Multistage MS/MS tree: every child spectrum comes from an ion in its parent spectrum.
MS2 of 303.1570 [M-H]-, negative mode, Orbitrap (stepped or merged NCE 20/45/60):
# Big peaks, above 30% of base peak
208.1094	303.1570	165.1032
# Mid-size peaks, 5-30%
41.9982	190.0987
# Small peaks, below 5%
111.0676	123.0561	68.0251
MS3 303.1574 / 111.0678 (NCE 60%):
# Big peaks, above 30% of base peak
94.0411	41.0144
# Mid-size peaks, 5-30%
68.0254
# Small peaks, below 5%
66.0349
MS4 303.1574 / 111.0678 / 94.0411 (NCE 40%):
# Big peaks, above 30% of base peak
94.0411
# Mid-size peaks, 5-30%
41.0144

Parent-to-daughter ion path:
C14H19N6O2-, minus C10H12N2O2 gives C4H7N4-, minus H3N gives C4H4N3-
- Identify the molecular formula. C14H20N6O2
- Output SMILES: Cc1nc(C(C)(C)C)[nH]c(=O)c1C(=O)NC(C)c1ncn[nH]1
